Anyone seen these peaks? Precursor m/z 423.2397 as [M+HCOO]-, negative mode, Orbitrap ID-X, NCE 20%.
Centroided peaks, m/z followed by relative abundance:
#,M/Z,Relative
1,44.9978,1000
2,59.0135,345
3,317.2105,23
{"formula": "C22H34O5", "name": "vitexilactone", "smiles": "C(CC1(O)C(C)CC(OC(C)=O)C2C(C)(C)CCCC21C)C1=CC(=O)OC1"}
